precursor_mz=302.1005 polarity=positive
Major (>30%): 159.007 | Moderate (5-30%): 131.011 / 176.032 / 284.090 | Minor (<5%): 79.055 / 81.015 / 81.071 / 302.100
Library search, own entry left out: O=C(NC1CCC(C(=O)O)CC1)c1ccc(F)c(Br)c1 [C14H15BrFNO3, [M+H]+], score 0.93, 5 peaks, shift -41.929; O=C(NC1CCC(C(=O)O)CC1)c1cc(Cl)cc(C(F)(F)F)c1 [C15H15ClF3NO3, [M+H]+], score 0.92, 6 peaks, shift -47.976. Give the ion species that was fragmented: [M+H]+. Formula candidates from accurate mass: C9H20FN3O3S2 (+0.7 ppm), C10H20ClNO7 (+1.3 ppm), C11H15F4NO4 (-1.7 ppm), C14H14F3NO3 (+2.1 ppm), C11H19Cl2F2N3 (+2.7 ppm); 45 CHNOPSFCl formulas within 10 ppm. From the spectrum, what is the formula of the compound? C14H14F3NO3. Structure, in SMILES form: O=C(NC1CCC(C(=O)O)CC1)c1ccc(F)c(F)c1F. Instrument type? Bruker timsTOF Pro 2. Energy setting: 20/40/60 eV combined. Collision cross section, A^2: 161.5.
